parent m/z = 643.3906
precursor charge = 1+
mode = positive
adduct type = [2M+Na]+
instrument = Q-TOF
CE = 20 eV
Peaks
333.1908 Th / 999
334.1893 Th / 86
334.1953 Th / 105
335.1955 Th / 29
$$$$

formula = C15H26N4O3
smiles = COCCn1ccc(C(=O)N(C)CC2CC(OC)CN2C)n1
